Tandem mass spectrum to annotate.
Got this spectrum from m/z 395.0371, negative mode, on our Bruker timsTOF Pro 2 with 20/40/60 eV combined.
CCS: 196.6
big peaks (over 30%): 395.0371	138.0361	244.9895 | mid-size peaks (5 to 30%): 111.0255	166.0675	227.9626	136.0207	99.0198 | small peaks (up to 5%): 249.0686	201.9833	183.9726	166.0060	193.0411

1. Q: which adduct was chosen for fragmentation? [M-H]-
2. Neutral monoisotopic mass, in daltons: 396.0444
3. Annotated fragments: 244.9895 C9H7Cl2N2O2-; 227.9626 C9H4Cl2NO2-; 166.0675 C9H9FNO-; 138.0361 C7H5FNO-; 111.0255 C6H4FO-
4. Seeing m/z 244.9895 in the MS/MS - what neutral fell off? C9H7FO
5. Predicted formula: C18H15Cl2FN2O3
6. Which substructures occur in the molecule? amide, benzene ring, aryl fluoride, aryl chloride
7. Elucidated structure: O=C(CNC(=O)c1ccc(Cl)c(Cl)c1)NC1CCOc2c(F)cccc21
